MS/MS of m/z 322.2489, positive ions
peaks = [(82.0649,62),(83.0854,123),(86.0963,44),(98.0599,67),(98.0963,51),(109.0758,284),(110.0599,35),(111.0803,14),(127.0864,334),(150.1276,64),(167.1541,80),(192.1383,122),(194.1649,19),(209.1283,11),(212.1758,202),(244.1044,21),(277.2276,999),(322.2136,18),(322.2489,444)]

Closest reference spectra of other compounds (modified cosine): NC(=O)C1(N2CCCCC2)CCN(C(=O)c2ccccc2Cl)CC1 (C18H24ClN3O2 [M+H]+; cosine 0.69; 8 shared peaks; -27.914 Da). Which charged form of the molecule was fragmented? [M+H]+. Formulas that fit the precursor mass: C18H31N3O2 (0.0 ppm), C11H31N9S (-2.1 ppm), C13H32ClN7 (+2.7 ppm), C15H32FN3O3 (-3.6 ppm), C11H28FN9O (+4.8 ppm). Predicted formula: C18H31N3O2. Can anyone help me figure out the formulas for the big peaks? 277.2276 C17H29N2O+, 212.1758 C11H22N3O+, 127.0864 C6H11N2O+, 109.0758 C6H9N2+, 83.0854 C6H11+. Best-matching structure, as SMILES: NC(=O)C1(N2CCCCC2)CCN(C(=O)C2CCCCC2)CC1. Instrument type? Orbitrap ID-X. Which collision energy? NCE 30.
